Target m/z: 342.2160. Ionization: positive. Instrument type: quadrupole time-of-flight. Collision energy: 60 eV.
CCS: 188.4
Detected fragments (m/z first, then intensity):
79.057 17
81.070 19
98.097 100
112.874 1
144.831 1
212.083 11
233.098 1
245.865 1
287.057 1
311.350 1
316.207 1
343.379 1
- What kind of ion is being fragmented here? [M+Na]+
- Exact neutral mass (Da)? 319.2260
- Based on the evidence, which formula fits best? C18H29N3O2
- For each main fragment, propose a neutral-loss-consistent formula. 98.097 C6H12N+; 81.070 C6H9+
- Name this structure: 3-cyclopentyl-2-methyl-N-[1-(5-methyl-1,2,4-oxadiazol-3-yl)cyclohexyl]propanamide
- Assigned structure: C1(CC(C)C(=O)NC2(c3noc(C)n3)CCCCC2)CCCC1
